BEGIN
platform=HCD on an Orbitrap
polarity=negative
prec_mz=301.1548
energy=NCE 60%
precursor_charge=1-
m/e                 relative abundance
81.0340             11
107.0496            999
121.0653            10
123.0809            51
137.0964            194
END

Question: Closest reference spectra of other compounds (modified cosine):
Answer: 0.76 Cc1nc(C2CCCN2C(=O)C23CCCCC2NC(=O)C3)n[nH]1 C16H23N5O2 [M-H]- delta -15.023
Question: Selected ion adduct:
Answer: [M-H]-
Question: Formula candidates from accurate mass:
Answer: C14H26ClF3O (-1.2 ppm), C17H22N2O3 (-3.2 ppm), C8H24FN6O3P (-3.6 ppm); 12 CHNOPSFCl formulas within 5 ppm
Question: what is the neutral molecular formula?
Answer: C17H22N2O3
Question: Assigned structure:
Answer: Cc1ccccc1OCC(=O)NN=C1CC(=O)CC(C)(C)C1
